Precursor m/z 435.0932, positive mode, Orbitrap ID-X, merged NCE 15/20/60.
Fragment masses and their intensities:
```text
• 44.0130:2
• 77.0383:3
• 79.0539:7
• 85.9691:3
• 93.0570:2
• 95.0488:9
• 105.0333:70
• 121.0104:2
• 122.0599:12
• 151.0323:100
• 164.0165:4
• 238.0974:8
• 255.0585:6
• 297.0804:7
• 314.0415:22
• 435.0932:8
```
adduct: [M+H]+
neutral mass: 434.0871
precursor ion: C22H19N4O2S2+
fragments: 314.0415 C15H12N3OS2+, 151.0323 C7H7N2S+, 105.0333 C7H5O+
diagnostic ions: 105.0333 = benzoyl, 77.0383 = phenyl
formula: C22H18N4O2S2
rdbe: 16
groups: amide, aniline nitrogen, benzene ring
smiles: O=C(NC(=S)Nc1ccccc1NC(=S)NC(=O)c1ccccc1)c1ccccc1
